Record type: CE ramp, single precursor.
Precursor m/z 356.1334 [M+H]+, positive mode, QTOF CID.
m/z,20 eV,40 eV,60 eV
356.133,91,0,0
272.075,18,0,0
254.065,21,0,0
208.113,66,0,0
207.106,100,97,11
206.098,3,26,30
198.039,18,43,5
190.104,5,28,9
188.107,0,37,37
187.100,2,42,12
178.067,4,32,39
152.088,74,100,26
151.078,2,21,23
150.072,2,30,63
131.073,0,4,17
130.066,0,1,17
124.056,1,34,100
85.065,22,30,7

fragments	272.075 C12H15FNO3S+; 254.065 C12H13FNO2S+; 208.113 C12H15FNO+; 206.098 C12H13FNO+; 198.039 C9H9FNOS+; 190.104 C12H13FN+; 188.107 C12H14NO+; 178.067 C10H9FNO+
formula	C17H22FNO4S
smiles	CC(C(=O)N1CCCc2cccc(F)c21)S(=O)(=O)C1CCOCC1
